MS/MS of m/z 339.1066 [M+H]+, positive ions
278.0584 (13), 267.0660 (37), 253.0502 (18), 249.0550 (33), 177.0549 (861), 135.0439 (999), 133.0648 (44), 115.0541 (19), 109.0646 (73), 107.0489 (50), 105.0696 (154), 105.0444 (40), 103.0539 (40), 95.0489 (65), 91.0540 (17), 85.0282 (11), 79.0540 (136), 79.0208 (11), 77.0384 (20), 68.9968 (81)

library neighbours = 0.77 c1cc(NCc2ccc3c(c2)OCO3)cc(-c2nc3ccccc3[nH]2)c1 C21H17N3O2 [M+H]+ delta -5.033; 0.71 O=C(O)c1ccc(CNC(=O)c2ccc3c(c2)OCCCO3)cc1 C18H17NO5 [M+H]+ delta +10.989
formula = C16H18O8
fragments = 177.0549 C10H9O3+; 135.0439 C8H7O2+; 133.0648 C9H9O+; 103.0539 C8H7+; 68.9968 C3HO2+
diagnostic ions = 77.0384 = phenyl
rdbe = 8
class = Coumarins and derivatives / Coumarin glycosides
np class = Shikimates and Phenylpropanoids; Coumarins; Simple coumarins
smiles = Cc1cccc2oc(=O)cc(OC3OC(CO)C(O)C(O)C3O)c12
name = Gerberinside
reported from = Ethulia conyzoides, Gerbera jamesonii, Gerbera delavayi, Ethulia vernonioides
instrument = Orbitrap ID-X
collision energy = NCE 60%
